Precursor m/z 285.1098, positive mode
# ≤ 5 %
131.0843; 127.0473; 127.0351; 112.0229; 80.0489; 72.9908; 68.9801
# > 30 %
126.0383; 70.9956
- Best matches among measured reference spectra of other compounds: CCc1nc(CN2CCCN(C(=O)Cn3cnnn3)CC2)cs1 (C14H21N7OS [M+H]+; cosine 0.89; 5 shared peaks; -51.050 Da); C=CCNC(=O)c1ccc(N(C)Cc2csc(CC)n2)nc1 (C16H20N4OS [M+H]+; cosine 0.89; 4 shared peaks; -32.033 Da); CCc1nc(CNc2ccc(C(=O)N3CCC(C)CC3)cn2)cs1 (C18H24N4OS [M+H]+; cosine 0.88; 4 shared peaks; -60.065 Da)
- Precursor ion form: [M+H-H2O]+
- Neutral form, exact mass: 302.1123
- Predicted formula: C13H22N2O2S2
- Major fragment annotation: 126.0383 C6H8NS+, 70.9956 C3H3S+, 68.9801 C3HS+
- 2D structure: CCc1nc(CS(=O)C(C)C(=O)NCC(C)C)cs1
- Instrument: Bruker timsTOF Pro 2
- Which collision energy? 60 eV
- Collision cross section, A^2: 162.8
